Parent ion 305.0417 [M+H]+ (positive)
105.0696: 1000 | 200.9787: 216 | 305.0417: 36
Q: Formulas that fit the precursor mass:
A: C10H9FN2O8 (+0.4 ppm), C11H13O8P (-1.3 ppm), C14H12N2O2S2 (+1.3 ppm), C8H18Cl2N4S2 (-1.9 ppm); 39 CHNOPSFCl formulas within 5 ppm
Q: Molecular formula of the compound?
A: C14H12N2O2S2
Q: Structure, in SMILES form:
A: Cc1ccc(CSc2nc3[nH]c(O)cc(=O)c3s2)cc1
Q: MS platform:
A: Orbitrap ID-X
Q: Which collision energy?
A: NCE 30
